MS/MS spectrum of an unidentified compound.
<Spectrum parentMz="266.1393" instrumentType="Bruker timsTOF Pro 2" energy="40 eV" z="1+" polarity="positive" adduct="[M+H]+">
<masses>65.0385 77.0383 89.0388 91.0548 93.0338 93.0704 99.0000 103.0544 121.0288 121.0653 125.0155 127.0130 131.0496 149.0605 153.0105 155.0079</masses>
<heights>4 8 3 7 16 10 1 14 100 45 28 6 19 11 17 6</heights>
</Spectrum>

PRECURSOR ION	C14H20NO4+
FRAGMENTS	131.0496 C9H7O+, 121.0653 C8H9O+, 121.0288 C7H5O2+
FORMULA	C14H19NO4
RDBE	6
GROUPS	ester; amide; methoxy; benzene ring
SMILES	CCOc1ccccc1C(=O)NC(C)CC(=O)OC
NAME	methyl 3-[(2-ethoxyphenyl)formamido]butanoate
